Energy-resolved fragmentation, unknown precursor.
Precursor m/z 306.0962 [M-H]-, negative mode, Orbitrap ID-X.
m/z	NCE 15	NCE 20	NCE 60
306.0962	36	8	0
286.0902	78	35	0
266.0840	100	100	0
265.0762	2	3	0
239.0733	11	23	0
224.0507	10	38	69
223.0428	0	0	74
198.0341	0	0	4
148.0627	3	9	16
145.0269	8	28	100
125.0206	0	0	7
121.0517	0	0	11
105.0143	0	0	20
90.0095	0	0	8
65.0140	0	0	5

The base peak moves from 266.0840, C14H9FN5-, at the lowest energy to 145.0269, C7H4F3-, at the highest.
formula: C14H12F3N5
smiles: Cn1ncc2c(NCCc3ccc(F)c(F)c3F)ncnc21
